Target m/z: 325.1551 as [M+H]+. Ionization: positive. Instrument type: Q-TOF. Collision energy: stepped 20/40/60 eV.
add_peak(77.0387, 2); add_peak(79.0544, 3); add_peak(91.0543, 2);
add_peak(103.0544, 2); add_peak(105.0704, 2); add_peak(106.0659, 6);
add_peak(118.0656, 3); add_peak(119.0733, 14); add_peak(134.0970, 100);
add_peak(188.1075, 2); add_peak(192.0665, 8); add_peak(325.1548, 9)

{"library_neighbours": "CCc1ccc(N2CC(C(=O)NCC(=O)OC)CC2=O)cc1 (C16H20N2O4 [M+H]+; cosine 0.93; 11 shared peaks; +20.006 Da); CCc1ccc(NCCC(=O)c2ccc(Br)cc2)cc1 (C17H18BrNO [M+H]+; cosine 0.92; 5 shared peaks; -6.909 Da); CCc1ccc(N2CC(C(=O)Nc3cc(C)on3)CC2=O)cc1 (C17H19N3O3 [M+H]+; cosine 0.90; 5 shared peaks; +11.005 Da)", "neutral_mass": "324.1474", "candidate_formulas": "C11H22ClFN6O2 (+0.4 ppm), C19H20N2O3 (+1.3 ppm), C12H25FN4OS2 (+7.5 ppm); 42 CHNOPSFCl formulas within 10 ppm", "formula": "C19H20N2O3", "fragments": "192.0665 C10H10NO3+; 134.0970 C9H12N+; 119.0733 C8H9N+; 106.0659 C7H8N+; 79.0544 C6H7+", "diagnostic_ions": "77.0387 = phenyl", "groups": "amide, lactam, phenol, benzene ring", "smiles": "CCc1ccc(N2CC(C(=O)Nc3ccc(O)cc3)CC2=O)cc1"}
